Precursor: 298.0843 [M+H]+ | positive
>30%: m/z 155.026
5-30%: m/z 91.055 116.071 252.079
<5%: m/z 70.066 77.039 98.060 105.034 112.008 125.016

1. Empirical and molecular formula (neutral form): C14H16ClNO4
2. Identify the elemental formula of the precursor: C14H17ClNO4+
3. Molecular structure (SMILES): COc1ccc(CC(=O)NC2(C(=O)O)CCC2)c(Cl)c1
4. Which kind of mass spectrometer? Bruker timsTOF Pro 2
5. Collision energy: 20/40/60 eV combined
6. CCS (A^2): 162.3
